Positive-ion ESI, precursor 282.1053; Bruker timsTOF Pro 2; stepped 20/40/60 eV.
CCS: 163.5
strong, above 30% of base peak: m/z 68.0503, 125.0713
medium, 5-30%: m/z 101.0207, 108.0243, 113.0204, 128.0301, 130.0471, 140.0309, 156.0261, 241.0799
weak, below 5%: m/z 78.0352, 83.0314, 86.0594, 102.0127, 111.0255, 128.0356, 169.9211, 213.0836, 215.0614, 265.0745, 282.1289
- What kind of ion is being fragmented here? [M+H]+
- Enter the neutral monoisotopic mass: 281.0976
- Label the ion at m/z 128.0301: C6H4F2N+
- Which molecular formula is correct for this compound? C13H13F2N3O2
- Groups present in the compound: amide; nitrile; benzene ring; aryl fluoride
- Putative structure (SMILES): CC(CC#N)N(C)C(=O)C(=O)Nc1cc(F)cc(F)c1
